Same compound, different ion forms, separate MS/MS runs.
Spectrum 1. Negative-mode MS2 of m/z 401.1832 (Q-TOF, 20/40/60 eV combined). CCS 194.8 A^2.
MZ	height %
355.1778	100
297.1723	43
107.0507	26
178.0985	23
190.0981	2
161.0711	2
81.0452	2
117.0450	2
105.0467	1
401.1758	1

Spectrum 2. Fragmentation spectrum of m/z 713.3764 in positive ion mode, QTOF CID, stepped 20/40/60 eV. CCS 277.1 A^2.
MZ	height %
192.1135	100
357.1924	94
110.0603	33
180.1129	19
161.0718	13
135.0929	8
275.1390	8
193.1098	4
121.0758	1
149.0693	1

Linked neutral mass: 356.1850 from 401.1832 as [M+HCOO]-; 356.1846 from 713.3764 as [2M+H]+
Formula	C19H24N4O3
Fragments	from the [2M+H]+ precursor, 357.1924 C19H25N4O3+; 192.1135 C10H14N3O+; 180.1129 C9H14N3O+; 161.0718 C9H9N2O+; 110.0603 C6H8NO+
Smiles	Cn1cc(C2C(CNC(=O)COc3ccc(C)cc3)CC(=O)N2C)cn1
